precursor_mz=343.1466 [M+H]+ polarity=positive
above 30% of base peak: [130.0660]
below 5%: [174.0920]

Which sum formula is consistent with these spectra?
C19H19FN2O3
Q: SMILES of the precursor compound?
c1ccc2c(c1)C(CCC(=O)Nc1cccc(O)c1F)CN2C(C)=O
MS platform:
Bruker timsTOF Pro 2
Collision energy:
40 eV
